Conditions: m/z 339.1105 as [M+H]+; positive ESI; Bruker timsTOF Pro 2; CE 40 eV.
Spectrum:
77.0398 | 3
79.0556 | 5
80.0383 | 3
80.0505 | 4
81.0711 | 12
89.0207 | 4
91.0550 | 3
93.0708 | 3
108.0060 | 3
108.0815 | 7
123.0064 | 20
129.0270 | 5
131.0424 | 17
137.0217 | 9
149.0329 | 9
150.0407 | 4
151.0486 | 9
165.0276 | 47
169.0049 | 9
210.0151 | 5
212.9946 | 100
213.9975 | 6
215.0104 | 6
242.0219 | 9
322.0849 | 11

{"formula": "C12H17F3N4O2S", "smiles": "Cn1nc(C(F)(F)F)cc1S(=O)(=O)N1CC(N)C2(CCC2)C1"}
